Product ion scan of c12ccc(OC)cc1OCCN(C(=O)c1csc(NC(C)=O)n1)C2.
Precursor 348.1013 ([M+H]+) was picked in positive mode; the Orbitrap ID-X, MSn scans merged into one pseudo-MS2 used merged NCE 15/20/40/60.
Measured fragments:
strong (>30%): 212.0490 170.0384 126.0121
medium (5-30%): 145.0067 126.9961 99.0012 45.0335 43.0179
